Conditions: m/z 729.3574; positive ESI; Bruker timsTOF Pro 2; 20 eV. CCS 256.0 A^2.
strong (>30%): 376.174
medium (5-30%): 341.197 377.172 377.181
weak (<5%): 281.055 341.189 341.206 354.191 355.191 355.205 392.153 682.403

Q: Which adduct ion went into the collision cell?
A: [2M+Na]+
Q: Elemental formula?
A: C19H23N5O2
